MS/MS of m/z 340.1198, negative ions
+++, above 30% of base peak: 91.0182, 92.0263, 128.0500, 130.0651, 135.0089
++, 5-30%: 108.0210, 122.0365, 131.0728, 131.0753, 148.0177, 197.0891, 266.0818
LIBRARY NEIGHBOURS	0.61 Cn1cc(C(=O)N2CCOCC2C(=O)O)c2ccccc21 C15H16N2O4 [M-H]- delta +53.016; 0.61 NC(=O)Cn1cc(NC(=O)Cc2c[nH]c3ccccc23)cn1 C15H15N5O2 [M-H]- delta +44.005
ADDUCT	[M-H]-
FORMULA	C19H19NO5
SMILES	C(=O)(c1cccc(OC)c1OC)N1CCCc2c(C(=O)O)cccc21
NAME	1-(2,3-dimethoxybenzoyl)-1,2,3,4-tetrahydroquinoline-5-carboxylic acid
INSTRUMENT	Bruker timsTOF Pro 2
COLLISION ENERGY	60 eV
CCS	181.5
